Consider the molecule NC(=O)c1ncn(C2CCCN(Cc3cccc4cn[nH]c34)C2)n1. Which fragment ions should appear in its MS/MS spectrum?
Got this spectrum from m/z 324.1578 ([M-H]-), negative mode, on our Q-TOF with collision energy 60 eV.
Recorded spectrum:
abundant	68.025 [C2H2N3-],130.054 [C8H6N2-]
less abundant	158.070
